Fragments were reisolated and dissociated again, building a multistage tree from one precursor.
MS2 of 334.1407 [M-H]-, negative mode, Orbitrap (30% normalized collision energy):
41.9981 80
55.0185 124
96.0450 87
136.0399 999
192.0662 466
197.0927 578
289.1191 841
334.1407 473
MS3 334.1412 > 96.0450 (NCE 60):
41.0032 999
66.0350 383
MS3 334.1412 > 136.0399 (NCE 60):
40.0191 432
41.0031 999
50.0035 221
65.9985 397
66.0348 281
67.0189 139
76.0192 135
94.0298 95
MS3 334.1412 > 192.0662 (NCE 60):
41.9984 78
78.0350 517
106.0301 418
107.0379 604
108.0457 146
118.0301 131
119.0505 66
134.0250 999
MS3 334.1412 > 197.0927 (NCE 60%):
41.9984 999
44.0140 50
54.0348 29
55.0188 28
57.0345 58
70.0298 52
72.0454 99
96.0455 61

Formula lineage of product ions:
C16H20N3O5- -(C11H14N2O4)-> C5H6NO-
C16H20N3O5- -(C9H14N2O3)-> C7H6NO2-
C16H20N3O5- -(C6H10N2O2)-> C10H10NO3-
C16H20N3O5- -(C7H7NO2)-> C9H13N2O3-
{"formula": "C16H21N3O5", "smiles": "CC(C(=O)Nc1ccc2c(c1)OCO2)N1CCCC(O)(C(N)=O)C1"}
